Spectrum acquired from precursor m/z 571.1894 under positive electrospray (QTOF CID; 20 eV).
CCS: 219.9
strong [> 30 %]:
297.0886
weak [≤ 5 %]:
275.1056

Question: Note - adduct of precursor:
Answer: [2M+Na]+
Question: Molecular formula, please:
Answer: C11H18N2O4S
